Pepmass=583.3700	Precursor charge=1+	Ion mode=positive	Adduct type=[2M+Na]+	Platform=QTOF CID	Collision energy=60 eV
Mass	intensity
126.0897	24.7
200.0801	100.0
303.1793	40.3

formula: C14H24N4O2
precursor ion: C28H48N8NaO4+
fragments: 303.1793 C14H24N4NaO2+; 200.0801 C9H11N3NaO+; 126.0897 C5H13NNaO+
smiles: CC(C)N(CCO)C(=O)Nc1ccc(C(C)(C)C)nn1
